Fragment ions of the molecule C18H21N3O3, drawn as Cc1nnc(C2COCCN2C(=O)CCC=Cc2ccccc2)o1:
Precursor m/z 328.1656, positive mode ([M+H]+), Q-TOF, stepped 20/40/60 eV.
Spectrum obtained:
strong (>30%): 170.0932 117.0706 86.0606
medium (5-30%): 328.1661 244.1335 115.0548 91.0547 85.0401
weak (<5%): 159.0806 131.0861
Collision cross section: 174.2
